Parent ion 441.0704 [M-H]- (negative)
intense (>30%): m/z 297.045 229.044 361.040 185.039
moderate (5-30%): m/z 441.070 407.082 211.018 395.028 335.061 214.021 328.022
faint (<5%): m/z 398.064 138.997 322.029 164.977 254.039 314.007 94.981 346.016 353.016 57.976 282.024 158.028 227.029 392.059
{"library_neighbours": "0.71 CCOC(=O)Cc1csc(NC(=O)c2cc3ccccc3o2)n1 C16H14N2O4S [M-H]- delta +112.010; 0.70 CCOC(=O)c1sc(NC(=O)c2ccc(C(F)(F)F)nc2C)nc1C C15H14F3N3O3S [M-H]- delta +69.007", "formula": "C20H18N4O4S2", "precursor_ion": "C20H17N4O4S2-", "fragments": "229.044 C12H9N2OS-; 211.018 C8H7N2O3S-; 185.039 C7H9N2O2S-", "smiles": "CCOC(=O)Cc1csc(NC(=O)c2sc3nc4ccc(OC)cc4cc3c2N)n1", "name": "ethyl (2-{[(3-amino-6-methoxythieno[2,3-b]quinolin-2-yl)carbonyl]amino}-1,3-thiazol-4-yl)acetate", "instrument": "Orbitrap ID-X", "collision_energy": "NCE 30%"}
